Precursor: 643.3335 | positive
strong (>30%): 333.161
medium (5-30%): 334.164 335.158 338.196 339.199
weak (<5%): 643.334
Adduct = [2M+Na]+
Neutral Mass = 310.1715
Formula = C16H26N2O2S
Fragments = 333.161 C16H26N2NaO2S+
Instrument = Bruker timsTOF Pro 2
Collision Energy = 20 eV
Ccs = 254.6
